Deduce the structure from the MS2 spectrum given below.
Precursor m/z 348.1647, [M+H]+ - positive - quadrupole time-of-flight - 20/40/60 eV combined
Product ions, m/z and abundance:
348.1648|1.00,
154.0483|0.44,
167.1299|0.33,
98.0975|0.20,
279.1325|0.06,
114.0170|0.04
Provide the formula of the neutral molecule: C14H20F3N5O2
Give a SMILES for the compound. CC(C)(NC(=O)C(F)(F)F)C(=O)N1CCCC(Cn2cncn2)C1
